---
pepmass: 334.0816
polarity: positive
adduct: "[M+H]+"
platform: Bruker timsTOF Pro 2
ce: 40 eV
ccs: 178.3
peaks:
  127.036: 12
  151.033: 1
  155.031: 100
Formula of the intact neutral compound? C16H13F2N3OS. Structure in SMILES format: Cc1cc(F)c(C(=O)N2CCc3c(sc(N)c3C#N)C2)cc1F. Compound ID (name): 2-amino-6-(2,5-difluoro-4-methylbenzoyl)-4H,5H,6H,7H-thieno[2,3-c]pyridine-3-carbonitrile.
